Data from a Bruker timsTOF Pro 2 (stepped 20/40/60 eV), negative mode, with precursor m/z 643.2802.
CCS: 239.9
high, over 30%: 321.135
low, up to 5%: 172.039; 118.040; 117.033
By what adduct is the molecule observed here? [2M-H]-. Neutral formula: C18H18N4O2. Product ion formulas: 321.135 C18H17N4O2-. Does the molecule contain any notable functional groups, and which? amide, benzene ring, pyridine, morpholine, imidazole. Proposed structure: Cc1ccccc1C1CN(C(=O)c2ccc3nc[nH]c3n2)CCO1.
